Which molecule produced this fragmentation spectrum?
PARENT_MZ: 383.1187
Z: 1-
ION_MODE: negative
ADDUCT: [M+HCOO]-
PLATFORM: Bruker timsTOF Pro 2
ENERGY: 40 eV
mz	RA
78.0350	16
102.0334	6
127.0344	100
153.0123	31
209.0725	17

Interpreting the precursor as [M+HCOO]- gives M = 383.1187 - 44.9982, i.e. 338.1205 Da.
Formula: C18H18N4OS, +1.1 ppm, RDBE 12 (one of 71 candidates at 10 ppm).
With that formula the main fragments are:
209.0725 C13H9N2O-, loss of C6H10N2O2S
153.0123 C6H5N2OS-, loss of C13H14N2O2
127.0344 C5H7N2S-, loss of C14H12N2O3
102.0334 C7H4N-, loss of C12H15N3O3S
78.0350 C5H4N-, loss of C14H15N3O3S
Assigned: 3-[(2-methyl-1,3-thiazol-4-yl)methyl]-1-[phenyl(pyridin-4-yl)methyl]urea / C18H18N4OS / Cc1nc(CNC(=O)NC(c2ccccc2)c2ccncc2)cs1
